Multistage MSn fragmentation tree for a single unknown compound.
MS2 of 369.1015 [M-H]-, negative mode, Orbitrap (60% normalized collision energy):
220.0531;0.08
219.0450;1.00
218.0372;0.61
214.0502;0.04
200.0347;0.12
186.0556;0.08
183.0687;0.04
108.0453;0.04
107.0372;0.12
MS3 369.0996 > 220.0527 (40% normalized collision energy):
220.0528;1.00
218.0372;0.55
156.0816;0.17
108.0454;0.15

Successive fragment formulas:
C20H18ClN2O3- -(C8H7NO2)-> C12H11ClNO-
Anyone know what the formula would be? C20H19ClN2O3. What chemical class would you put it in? Benzene and substituted derivatives / Anilides. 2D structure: COc1ccc(NC(=O)c2ccc(NC3=C(C)C(=O)CC3)c(Cl)c2)cc1.
